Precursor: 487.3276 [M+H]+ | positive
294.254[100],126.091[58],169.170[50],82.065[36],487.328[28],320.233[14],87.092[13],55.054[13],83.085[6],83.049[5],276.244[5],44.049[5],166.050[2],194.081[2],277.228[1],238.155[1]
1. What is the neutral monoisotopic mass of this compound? 486.3206
2. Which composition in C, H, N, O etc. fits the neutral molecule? C27H42N4O4
3. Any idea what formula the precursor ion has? C27H43N4O4+
4. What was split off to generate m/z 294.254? C10H11NO3
5. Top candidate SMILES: CCOC(=O)c1c(C)[nH]c(C(=O)N2CCC(CC(=O)N3CCN(C4CCCCC4)CC3)CC2)c1C
6. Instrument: Orbitrap ID-X, MSn scans merged into one pseudo-MS2
7. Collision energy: NCE 20/30/40/60 merged
